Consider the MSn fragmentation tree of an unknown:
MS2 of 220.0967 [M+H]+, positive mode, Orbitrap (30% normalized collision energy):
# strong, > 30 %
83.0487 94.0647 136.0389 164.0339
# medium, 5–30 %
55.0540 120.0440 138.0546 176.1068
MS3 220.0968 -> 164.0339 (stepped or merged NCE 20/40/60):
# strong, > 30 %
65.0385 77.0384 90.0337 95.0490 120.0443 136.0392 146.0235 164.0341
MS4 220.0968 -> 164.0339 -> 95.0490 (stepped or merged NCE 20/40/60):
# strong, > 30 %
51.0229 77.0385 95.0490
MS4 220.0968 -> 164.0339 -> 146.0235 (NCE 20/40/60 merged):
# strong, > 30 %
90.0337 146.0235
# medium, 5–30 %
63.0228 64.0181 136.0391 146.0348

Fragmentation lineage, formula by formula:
C12H14NO3+ -(C4H8)-> C8H6NO3+ -(H2O)-> C8H4NO2+
{"formula": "C12H13NO3", "smiles": "CC1CC1C(=O)Nc1ccc(C(=O)O)cc1"}
